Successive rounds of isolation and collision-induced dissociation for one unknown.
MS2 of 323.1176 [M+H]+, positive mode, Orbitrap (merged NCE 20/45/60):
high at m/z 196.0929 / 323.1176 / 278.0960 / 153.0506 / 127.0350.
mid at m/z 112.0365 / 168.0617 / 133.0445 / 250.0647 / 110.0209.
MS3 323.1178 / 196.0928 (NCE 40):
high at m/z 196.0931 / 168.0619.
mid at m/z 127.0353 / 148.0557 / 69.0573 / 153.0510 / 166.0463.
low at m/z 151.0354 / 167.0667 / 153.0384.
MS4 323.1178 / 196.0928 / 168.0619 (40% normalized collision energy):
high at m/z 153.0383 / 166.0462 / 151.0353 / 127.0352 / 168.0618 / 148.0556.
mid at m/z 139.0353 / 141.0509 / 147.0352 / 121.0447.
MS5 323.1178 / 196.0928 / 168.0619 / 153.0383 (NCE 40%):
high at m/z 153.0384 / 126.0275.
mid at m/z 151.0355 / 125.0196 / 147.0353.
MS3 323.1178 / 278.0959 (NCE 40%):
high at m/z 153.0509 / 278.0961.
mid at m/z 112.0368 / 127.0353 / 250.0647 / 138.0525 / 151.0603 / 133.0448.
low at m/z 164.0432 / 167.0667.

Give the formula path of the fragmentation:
C14H16F5N2O+, minus C3H4F3NO gives C11H12F2N+, minus C2H4 gives C9H8F2N+, minus CH3 gives C8H5F2N+
C14H16F5N2O+, minus CH3NO gives C13H13F5N+
Q: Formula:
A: C14H15F5N2O
Q: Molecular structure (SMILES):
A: NC1CCC(c2cccc(F)c2F)CN(CC(F)(F)F)C1=O
